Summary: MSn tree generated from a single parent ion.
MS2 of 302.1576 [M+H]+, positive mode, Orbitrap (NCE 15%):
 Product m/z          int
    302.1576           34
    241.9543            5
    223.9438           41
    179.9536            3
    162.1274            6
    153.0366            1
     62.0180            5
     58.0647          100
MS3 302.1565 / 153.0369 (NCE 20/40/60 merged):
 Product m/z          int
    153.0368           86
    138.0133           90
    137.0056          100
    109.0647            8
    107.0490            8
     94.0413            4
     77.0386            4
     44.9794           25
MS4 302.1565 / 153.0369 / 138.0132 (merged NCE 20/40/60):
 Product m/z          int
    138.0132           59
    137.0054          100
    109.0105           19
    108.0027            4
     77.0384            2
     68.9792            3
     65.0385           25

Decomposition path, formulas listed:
C18H24NOS+, minus C10H15N gives C8H9OS+, minus CH3 gives C7H6OS+
Top-ranked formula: C18H23NOS. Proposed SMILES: COc1ccccc1SC(CCN(C)C)c1ccccc1.
